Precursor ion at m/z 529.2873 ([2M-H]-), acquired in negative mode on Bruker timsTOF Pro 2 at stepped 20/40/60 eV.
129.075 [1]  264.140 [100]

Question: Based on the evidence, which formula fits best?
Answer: C15H20FNO2
Question: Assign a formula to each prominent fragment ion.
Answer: 264.140 C15H19FNO2-
Question: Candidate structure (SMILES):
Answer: CC1CC(c2ccc(F)cc2)CN1CCCC(=O)O
Question: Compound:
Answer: 4-[4-(4-fluorophenyl)-2-methylpyrrolidin-1-yl]butanoic acid
